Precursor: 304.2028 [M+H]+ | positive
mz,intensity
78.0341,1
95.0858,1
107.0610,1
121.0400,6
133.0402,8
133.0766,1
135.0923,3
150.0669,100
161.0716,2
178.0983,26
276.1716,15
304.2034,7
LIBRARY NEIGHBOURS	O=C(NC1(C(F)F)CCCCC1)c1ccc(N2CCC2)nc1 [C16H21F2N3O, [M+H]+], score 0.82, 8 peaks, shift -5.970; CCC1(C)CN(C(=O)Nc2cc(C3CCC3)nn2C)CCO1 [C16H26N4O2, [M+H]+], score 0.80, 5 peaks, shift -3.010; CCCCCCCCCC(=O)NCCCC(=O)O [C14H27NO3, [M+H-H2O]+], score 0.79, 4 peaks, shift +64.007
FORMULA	C17H25N3O2
FRAGMENTS	276.1716 C15H22N3O2+, 178.0983 C9H12N3O+, 150.0669 C7H8N3O+, 133.0402 C7H5N2O+, 121.0400 C6H5N2O+
NEUTRAL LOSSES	C2H4 (ethylene) to 276.1716
SMILES	COCC1(NC(=O)c2ccc(N3CCC3)nc2)CCCCC1
INSTRUMENT	Bruker timsTOF Pro 2
COLLISION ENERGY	40 eV
CCS	182.8
